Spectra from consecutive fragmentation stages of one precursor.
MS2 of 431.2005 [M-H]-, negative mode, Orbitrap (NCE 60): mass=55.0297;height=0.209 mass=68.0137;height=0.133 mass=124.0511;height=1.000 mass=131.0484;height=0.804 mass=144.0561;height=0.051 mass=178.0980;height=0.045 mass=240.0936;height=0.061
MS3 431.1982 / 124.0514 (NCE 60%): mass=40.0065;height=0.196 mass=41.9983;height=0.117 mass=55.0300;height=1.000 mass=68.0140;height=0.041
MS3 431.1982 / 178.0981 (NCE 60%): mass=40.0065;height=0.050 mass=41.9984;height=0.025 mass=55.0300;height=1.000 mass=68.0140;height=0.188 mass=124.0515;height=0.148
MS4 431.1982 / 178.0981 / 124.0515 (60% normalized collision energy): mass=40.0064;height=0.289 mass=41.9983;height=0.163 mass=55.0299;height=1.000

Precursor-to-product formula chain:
C24H24FN6O-, minus C19H18FN3 gives C5H6N3O-
C24H24FN6O-, minus C15H12FN3 gives C9H12N3O-, minus C4H6 gives C5H6N3O-
FORMULA: C24H25FN6O
CLASS: Organoheterocyclic compounds > Benzimidazoles
NAME: Mizolastine
SMILES: CN(c1nccc(=O)[nH]1)C1CCN(c2nc3ccccc3n2Cc2ccc(F)cc2)CC1
